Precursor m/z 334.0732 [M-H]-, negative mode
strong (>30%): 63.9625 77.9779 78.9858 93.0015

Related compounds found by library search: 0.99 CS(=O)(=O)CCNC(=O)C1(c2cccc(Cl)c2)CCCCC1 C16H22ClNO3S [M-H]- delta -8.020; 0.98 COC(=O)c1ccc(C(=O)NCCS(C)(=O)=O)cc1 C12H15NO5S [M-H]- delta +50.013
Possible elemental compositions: C14H16F3NO3S (+0.5 ppm), C20H17NS2 (+0.7 ppm), C8H19ClFN5O4S (-7.6 ppm); 83 CHNOPSFCl formulas within 10 ppm
Which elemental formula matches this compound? C14H16F3NO3S
Suggested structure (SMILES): CS(=O)(=O)CCNC(=O)C1(c2cccc(C(F)(F)F)c2)CC1
Instrument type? Bruker timsTOF Pro 2
Collision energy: 60 eV
CCS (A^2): 172.0
